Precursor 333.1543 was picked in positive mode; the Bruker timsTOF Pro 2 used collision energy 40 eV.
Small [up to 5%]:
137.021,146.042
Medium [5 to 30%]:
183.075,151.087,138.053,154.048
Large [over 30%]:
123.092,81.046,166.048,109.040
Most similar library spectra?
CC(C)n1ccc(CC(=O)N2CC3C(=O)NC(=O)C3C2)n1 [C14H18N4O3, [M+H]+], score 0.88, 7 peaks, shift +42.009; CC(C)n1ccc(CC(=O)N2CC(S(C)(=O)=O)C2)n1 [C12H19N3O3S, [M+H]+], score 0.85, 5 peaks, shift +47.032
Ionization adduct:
[M+H]+
Calculate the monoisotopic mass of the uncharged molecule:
332.1460
Q: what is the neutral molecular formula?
C14H19F3N4O2
MS2 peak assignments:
183.075 C6H10F3N2O+; 166.048 C6H7F3NO+; 138.053 C5H7F3N+
Groups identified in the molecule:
amide; pyrrolidine; pyrazole; trifluoromethyl
Q: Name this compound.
rac-(3R,4R)-1-{2-[1-(propan-2-yl)-1H-pyrazol-3-yl]acetyl}-4-(trifluoromethyl)pyrrolidine-3-carboxamide
Structural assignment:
C(C(=O)N1CC(C(N)=O)C(C(F)(F)F)C1)c1ccn(C(C)C)n1
